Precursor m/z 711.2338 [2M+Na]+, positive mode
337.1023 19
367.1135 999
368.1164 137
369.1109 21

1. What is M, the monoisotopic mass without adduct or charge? 344.1228
2. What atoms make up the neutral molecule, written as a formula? C15H24N2O3S2
3. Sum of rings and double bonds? 5
4. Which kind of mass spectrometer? Bruker timsTOF Pro 2
5. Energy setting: 40 eV
6. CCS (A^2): 263.9
